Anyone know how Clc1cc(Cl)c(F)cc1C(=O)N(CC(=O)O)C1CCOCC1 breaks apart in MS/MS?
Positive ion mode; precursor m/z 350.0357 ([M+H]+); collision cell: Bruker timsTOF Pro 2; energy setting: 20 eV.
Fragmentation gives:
# above 30% of base peak
265.978 [C9H7Cl2FNO3+], 190.946 [C7H2Cl2FO+]
# 5-30%
350.037 [C14H15Cl2FNO4+], 247.968 [C9H5Cl2FNO2+], 219.973 [C8H5Cl2FNO+], 114.091 [C6H12NO+], 85.064 [C5H9O+], 83.049 [C5H7O+]
Ion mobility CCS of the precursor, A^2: 169.5
